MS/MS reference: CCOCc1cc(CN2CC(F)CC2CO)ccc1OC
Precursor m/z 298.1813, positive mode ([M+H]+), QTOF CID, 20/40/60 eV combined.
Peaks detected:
peakList = [(77.0396, 8), (79.0552, 11), (91.0550, 5, "C4H8FO+"), (103.0550, 9, "C5H8FO+"), (105.0707, 28, "C5H10FO+"), (135.0814, 66), (179.1083, 100)]
